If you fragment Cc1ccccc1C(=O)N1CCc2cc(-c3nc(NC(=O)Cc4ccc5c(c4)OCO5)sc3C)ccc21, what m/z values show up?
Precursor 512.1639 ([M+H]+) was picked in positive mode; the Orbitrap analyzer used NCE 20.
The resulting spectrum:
307.143:0.03
350.132:0.16 [C20H20N3OS+]
512.164:1.00 [C29H26N3O4S+]
